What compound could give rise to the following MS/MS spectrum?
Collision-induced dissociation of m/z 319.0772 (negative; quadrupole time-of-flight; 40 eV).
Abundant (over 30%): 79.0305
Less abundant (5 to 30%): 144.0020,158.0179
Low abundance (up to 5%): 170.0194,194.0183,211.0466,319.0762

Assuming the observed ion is [M-H]-, M is 319.0772 + 1.0073 = 320.0845 Da.
Mass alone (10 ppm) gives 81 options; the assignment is C15H14ClFN4O, error +1.4 ppm, RDBE 10.
Annotated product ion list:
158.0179 C7H6ClFN-, loss of C8H7N3O
144.0020 C6H4ClFN-, loss of C9H9N3O
79.0305 C4H3N2-, loss of C11H10ClFN2O
Substructure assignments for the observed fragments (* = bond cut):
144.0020 *N(*)c1ccc(F)c(Cl)c1
79.0305 *c1ccnnc1
Confirmed: O=C(NC1CCN(c2ccc(F)c(Cl)c2)C1)c1ccnnc1 (C15H14ClFN4O).
